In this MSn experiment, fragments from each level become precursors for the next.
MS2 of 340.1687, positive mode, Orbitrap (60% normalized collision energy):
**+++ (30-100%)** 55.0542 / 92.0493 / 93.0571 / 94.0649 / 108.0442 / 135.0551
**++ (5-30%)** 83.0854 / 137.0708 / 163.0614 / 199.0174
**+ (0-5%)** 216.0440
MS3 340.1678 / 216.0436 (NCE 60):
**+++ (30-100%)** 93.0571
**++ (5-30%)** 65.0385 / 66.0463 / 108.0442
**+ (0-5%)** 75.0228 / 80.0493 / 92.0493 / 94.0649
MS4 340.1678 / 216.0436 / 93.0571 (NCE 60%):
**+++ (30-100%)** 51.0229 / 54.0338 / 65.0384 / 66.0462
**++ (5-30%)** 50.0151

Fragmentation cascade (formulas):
C16H26N3O3S+, minus C9H16 gives C7H10N3O3S+, minus CH3N2O3S gives C6H7N+
adduct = [M+H]+
formula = C16H25N3O3S
smiles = CC(C)NS(=O)(=O)c1ccc(NC(=O)NC2CCCCC2)cc1
